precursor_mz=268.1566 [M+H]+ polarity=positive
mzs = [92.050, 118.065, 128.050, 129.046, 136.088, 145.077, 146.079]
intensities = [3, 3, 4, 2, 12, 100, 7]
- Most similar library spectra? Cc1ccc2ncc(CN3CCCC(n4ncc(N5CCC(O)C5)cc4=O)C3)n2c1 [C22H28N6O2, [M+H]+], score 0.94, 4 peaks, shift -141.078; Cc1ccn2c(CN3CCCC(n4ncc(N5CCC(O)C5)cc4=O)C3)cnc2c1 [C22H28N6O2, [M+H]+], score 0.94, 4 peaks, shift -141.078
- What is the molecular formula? C15H17N5
- Precursor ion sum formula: C15H18N5+
- Annotated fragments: 145.077 C9H9N2+; 136.088 C7H10N3+; 128.050 C9H6N+
- Give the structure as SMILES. Cc1ccnc(N(C)Cc2nc3ccccc3n2C)n1
- Which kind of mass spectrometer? Bruker timsTOF Pro 2
- Collision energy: 40 eV
- CCS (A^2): 161.0
